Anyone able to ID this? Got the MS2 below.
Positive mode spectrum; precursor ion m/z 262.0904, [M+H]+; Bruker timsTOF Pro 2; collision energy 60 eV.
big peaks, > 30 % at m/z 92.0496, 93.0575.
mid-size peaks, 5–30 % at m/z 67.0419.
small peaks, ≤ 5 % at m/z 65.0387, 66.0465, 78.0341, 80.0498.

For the [M+H]+ case the neutral comes to 262.0904 - 1.0073 = 261.0831 Da.
Accurate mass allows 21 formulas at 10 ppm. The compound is C14H15NO2S (+3.0 ppm, 8 rings plus double bonds).
Annotated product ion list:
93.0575 C6H7N+, loss of C8H9O2S
92.0496 C6H6N+, loss of C8H10O2S
80.0498 C5H6N+, loss of C9H10O2S
Assign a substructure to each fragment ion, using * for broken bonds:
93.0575 *Cc1ccncc1
92.0496 *Cc1ccncc1
80.0498 *c1ccncc1
Spectrum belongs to 4-[(3,4-dimethylbenzenesulfonyl)methyl]pyridine (C14H15NO2S); structure given as Cc1ccc(S(=O)(=O)Cc2ccncc2)cc1C.
